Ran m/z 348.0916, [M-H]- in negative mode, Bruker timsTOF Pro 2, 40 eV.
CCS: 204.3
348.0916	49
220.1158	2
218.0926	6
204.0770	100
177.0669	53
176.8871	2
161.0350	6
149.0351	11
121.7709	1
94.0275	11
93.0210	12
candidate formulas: C17H17ClFN3O2 (-1.3 ppm), C9H14F2N9O2P (+3.6 ppm), C12H17F2N5O3S (-9.0 ppm); 86 CHNOPSFCl formulas within 10 ppm
formula: C17H17ClFN3O2
precursor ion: C17H16ClFN3O2-
smiles: O=C(c1ccc(=O)[nH]c1)N1CCN(Cc2cc(Cl)ccc2F)CC1
